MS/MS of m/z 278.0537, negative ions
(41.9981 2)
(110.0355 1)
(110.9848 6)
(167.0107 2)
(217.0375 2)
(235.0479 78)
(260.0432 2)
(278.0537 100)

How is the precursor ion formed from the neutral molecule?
[M-H]-
Which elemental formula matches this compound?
C8H14N3O6P
Any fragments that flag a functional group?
41.9981 = cyanate
State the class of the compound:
Pyrimidines and pyrimidine derivatives
Name:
Cidofovir
In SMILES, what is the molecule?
Nc1ccn(CC(CO)OCP(=O)(O)O)c(=O)n1
MS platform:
Orbitrap ID-X
CE:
NCE 20
